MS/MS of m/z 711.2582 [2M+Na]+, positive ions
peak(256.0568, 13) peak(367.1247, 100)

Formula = C16H19F3N2O3
Smiles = OC(=O)C1CCCN(C(=O)C(C)(C)c2cccc(C(F)(F)F)n2)C1
Instrument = Bruker timsTOF Pro 2
Collision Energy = 60 eV
Ccs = 234.9
